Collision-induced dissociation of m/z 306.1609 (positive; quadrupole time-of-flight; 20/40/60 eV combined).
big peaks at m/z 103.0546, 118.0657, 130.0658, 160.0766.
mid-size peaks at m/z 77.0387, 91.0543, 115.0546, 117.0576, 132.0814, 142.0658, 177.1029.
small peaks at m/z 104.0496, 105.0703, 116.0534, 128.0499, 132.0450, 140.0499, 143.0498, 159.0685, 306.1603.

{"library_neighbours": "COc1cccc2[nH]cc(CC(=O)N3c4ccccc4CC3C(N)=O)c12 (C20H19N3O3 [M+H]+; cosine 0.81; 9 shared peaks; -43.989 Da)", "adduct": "[M+H]+", "formula": "C19H19N3O", "groups": "lactam, secondary amine, nitrile, benzene ring", "name": "3-(1-{[(2-oxo-1,2,3,4-tetrahydroquinolin-4-yl)methyl]amino}ethyl)benzonitrile", "smiles": "CC(NCC1CC(=O)Nc2ccccc21)c1cccc(C#N)c1"}
